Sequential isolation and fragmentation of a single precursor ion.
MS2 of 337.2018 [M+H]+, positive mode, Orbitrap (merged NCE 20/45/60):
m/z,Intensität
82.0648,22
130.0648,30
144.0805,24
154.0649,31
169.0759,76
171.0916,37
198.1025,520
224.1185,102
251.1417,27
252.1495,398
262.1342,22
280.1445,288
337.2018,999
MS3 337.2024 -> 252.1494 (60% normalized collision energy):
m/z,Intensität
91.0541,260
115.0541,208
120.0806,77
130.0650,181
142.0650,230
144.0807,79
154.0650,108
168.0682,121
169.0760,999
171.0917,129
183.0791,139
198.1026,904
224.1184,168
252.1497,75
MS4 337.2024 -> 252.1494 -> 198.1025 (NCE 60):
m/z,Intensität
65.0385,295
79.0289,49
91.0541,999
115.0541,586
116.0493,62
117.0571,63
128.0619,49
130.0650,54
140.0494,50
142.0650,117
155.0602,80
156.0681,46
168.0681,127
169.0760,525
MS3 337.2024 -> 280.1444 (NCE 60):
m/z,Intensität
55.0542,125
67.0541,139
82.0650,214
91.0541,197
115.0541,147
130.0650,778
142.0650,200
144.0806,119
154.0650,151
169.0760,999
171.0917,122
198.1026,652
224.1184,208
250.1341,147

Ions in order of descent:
C20H25N4O+ -(C4H7NO)-> C16H18N3+ -(C4H6)-> C12H12N3+
C20H25N4O+ -(C3H7N)-> C17H18N3O+
1. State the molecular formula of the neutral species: C20H24N4O
2. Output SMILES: c1(C)ccccc1-c1ccc(N2CCC(C(=O)NC3CC3)CC2)nn1
